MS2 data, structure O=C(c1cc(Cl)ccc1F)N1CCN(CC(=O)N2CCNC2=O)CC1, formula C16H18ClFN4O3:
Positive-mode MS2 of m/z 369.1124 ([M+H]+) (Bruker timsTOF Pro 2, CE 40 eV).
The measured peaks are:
255.070/0.86 "C12H13ClFN2O+", 240.023/0.05 "C11H8ClFNO2+", 226.044/0.38 "C11H10ClFNO+", 200.028/0.47 "C9H8ClFNO+", 156.986/1.00 "C7H3ClFO+"
127.051/0.67 "C5H7N2O2+", 126.079/0.03 "C6H10N2O+", 99.055/0.10 "C4H7N2O+", 98.084/0.13 "C5H10N2+"
CCS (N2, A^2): 190.6
